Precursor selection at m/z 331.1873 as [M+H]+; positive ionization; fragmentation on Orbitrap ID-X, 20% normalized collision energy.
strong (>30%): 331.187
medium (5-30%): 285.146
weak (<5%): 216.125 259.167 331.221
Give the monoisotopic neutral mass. 330.1804
Formula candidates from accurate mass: C16H30N2OS2 (+0.2 ppm), C12H27FN2O7 (-0.6 ppm), C16H22N6O2 (-1.2 ppm), C15H26N2O6 (+2.8 ppm), C13H28F2N2O3S (+3.5 ppm); 17 CHNOPSFCl formulas within 5 ppm
Which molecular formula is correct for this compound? C16H22N6O2
Elemental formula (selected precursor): C16H23N6O2+
Annotate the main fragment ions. 285.146 C14H17N6O+
Note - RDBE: 9
Proposed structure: CCOC(=O)N1CCN(c2nccnc2-n2nc(C)cc2C)CC1
